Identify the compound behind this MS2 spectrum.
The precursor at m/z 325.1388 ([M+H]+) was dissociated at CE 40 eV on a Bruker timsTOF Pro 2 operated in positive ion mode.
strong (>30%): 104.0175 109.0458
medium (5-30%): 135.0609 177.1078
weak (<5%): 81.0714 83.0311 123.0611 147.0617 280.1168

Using [M+H]+, the arithmetic 325.1388 - 1.0073 gives 324.1315 Da for M.
How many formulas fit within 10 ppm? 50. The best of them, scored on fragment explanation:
C14H15F3N6 +1.5 ppm, 98%
C11H16F4N6O -2.0 ppm, 100%
C16H21FN2O2S +2.3 ppm, 100%
C9H18F2N8OS +7.1 ppm, 100%
C17H22FO3P +7.6 ppm, 98%
Fragment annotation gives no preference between C16H21FN2O2S and C11H16F4N6O; C16H21FN2O2S is the formula (+2.3 ppm, RDBE 7).
How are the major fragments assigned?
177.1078 C12H14F+, loss of C4H8N2O2S
135.0609 C9H8F+, loss of C7H14N2O2S
109.0458 C7H6F+, loss of C9H16N2O2S; fluorobenzyl
104.0175 C3H6NOS+, loss of C13H16FNO
Observed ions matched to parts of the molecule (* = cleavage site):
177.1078 *CC1(c2ccc(F)cc2)CCCC1
104.0175 *CSCC(N)=O
Result: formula C16H21FN2O2S, SMILES NC(=O)CSCC(=O)NCC1(c2ccc(F)cc2)CCCC1
